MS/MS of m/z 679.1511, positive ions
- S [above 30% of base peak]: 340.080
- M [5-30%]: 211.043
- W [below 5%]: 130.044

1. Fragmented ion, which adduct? [2M+H]+
2. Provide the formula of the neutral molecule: C14H17N3O3S2
3. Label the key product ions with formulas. 130.044 C4H8N3S+
4. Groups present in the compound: sulfonamide, benzene ring
5. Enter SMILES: CCc1nnc(NS(=O)(=O)c2cccc3c2OC(C)(C)C3)s1
6. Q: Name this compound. N-(5-ethyl-1,3,4-thiadiazol-2-yl)-2,2-dimethyl-2,3-dihydro-1-benzofuran-7-sulfonamide
7. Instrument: Bruker timsTOF Pro 2
8. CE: 40 eV
9. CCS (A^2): 239.1
